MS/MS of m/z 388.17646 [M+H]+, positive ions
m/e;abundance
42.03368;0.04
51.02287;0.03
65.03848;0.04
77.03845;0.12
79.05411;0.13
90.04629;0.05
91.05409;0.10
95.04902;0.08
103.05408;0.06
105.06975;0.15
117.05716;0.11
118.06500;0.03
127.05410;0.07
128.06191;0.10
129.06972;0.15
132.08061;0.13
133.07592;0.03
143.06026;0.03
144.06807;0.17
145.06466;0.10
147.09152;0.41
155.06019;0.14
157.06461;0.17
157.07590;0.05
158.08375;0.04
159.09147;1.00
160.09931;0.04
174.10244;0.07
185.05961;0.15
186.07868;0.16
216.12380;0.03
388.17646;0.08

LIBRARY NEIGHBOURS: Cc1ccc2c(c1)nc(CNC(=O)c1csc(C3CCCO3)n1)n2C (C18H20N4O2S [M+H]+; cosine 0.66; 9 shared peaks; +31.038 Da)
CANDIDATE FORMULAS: C15H31Cl2N3O4 (+0.1 ppm), C22H21N5O2 (-0.9 ppm), C15H26F4N3O2P (-1.8 ppm); 40 CHNOPSFCl formulas within 5 ppm
FORMULA: C22H21N5O2
SMILES: Cc1ccc(-n2nnnc2CNC(=O)COc2ccc3ccccc3c2)cc1C
INSTRUMENT: Orbitrap ID-X, MSn scans merged into one pseudo-MS2
COLLISION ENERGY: stepped or merged NCE 20/30/40/60
